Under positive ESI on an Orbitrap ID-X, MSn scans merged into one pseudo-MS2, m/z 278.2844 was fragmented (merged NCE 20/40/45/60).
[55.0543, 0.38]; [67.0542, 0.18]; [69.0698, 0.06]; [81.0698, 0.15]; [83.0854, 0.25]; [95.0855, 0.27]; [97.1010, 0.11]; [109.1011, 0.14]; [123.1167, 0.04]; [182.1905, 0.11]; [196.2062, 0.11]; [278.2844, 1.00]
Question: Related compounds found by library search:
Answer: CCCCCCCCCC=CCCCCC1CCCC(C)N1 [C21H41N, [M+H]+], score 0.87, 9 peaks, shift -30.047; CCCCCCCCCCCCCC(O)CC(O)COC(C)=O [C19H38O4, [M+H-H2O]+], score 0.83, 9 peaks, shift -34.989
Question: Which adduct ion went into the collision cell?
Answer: [M+H]+
Question: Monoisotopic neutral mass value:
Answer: 277.2770
Question: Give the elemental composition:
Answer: C19H35N
Question: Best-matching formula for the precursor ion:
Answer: C19H36N+
Question: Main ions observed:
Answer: 95.0855 C7H11+; 83.0854 C6H11+; 55.0543 C4H7+
Question: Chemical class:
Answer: Organoheterocyclic compounds / Piperidines
Question: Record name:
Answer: Perhexiline
Question: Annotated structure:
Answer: C1CCC(C(CC2CCCCN2)C2CCCCC2)CC1
